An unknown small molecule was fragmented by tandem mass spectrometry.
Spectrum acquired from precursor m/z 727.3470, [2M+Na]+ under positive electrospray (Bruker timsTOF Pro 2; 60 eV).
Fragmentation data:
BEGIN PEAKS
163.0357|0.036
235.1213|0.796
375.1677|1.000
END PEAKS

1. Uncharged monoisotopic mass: 352.1787
2. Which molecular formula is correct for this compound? C21H24N2O3
3. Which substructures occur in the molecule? carboxylic acid, amide, benzene ring, pyridine
4. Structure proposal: Cc1ccccc1CN(Cc1ccccn1)C(=O)C1CCC(C(=O)O)C1
